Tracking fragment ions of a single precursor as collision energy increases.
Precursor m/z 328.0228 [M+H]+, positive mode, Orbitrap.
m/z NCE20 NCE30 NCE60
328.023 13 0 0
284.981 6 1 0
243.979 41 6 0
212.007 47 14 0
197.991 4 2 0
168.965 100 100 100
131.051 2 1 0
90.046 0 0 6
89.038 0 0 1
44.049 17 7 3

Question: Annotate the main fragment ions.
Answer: 243.979 C9H11BrNS+, 212.007 C9H11BrN+, 168.965 C7H6Br+, 44.049 C2H6N+
Question: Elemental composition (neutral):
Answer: C11H14BrN5S
Question: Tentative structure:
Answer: Cn1nnnc1SCCNCc1ccc(Br)cc1
